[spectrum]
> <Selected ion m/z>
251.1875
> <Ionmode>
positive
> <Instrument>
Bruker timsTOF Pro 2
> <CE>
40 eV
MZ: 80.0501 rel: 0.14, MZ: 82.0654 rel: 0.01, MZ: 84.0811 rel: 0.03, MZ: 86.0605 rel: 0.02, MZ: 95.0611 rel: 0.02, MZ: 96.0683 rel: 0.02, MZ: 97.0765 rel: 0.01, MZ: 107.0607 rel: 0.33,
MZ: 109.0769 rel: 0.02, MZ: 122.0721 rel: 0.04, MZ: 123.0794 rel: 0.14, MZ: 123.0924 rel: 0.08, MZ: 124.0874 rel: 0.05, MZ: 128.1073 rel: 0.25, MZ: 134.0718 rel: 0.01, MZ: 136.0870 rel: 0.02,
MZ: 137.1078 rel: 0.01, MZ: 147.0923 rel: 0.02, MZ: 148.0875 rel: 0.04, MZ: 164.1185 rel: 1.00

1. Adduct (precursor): [M+H]+
2. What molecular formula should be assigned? C13H22N4O
3. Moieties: tertiary amine, aniline nitrogen, morpholine
4. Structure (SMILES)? Cc1cnc(C)c(NC(C)CN2CCOCC2)n1
